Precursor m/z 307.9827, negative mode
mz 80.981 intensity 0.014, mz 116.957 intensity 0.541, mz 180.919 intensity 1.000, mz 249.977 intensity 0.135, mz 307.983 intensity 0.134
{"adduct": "[M-H]-", "candidate_formulas": "C10H12ClNO4S2 (+1.1 ppm), C10H5FN5O2PS (+4.6 ppm), C13H2F3NO5 (+4.8 ppm), C7H11Cl2F2N3O2S (-5.6 ppm); 66 CHNOPSFCl formulas within 10 ppm", "formula": "C10H12ClNO4S2", "fragments": "249.977 C8H9ClNO2S2-, 180.919 C4H2ClO2S2-, 116.957 C4H2ClS-", "smiles": "O=C(O)CN(CC1CC1)S(=O)(=O)c1ccc(Cl)s1", "instrument": "Bruker timsTOF Pro 2", "collision_energy": "20 eV", "ccs": "164.2"}
